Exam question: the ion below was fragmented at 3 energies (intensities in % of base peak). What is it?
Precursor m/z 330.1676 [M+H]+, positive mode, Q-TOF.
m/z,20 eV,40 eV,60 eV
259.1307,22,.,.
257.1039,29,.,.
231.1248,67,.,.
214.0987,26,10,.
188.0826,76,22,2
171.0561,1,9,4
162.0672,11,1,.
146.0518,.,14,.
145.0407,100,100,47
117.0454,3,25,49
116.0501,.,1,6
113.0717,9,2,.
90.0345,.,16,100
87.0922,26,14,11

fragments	259.1307 C12H15N6O+, 214.0987 C12H12N3O+, 90.0345 C6H4N+, 87.0922 C4H11N2+
formula	C15H19N7O2
name	N-ethyl-4-[2-(1H-1,2,3,4-tetrazol-1-yl)benzoyl]piperazine-1-carboxamide
smiles	CCNC(=O)N1CCN(C(=O)c2ccccc2-n2cnnn2)CC1
